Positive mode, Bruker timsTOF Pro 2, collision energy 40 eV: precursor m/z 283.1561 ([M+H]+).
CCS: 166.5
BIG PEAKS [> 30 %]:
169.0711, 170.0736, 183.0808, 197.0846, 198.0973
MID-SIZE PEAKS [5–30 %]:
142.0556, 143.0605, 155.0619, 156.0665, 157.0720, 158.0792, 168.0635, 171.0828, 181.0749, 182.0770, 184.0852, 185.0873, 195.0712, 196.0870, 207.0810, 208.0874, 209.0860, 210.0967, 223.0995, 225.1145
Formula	C16H18N4O
Smiles	CC1CN(c2cccc(-n3cccn3)c2C#N)CCCO1
